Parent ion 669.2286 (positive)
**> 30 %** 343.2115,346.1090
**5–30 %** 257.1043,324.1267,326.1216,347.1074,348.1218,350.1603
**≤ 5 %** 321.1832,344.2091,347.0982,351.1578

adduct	[2M+Na]+
neutral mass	323.1191
formula	C16H21NO4S
instrument	Bruker timsTOF Pro 2
collision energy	20 eV
ccs	239.5
